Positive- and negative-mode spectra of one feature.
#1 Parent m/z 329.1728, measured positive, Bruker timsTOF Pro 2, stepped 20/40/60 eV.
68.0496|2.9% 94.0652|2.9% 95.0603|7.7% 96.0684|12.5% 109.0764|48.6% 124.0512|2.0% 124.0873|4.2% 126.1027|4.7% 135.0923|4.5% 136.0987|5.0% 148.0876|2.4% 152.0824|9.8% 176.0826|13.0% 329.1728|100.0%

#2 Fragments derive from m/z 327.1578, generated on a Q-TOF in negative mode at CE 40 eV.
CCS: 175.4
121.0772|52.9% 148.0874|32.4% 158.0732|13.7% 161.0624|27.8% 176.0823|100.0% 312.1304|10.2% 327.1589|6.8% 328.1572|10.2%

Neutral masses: 328.1655 from 329.1728 as [M+H]+, 328.1651 from 327.1578 as [M-H]-.
1. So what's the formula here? C16H20N6O2
2. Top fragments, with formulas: from the [M+H]+ precursor, 176.0826 C9H10N3O+; 152.0824 C7H10N3O+; 109.0764 C6H9N2+; 96.0684 C5H8N2+; 95.0603 C5H7N2+
3. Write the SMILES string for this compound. O=c1cc2nc(C)c(CC(=O)NCCc3cncn3C)c(C)n2[nH]1
4. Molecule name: 2-{5,7-dimethyl-2-oxo-1H,2H-pyrazolo[1,5-a]pyrimidin-6-yl}-N-[2-(1-methyl-1H-imidazol-5-yl)ethyl]acetamide
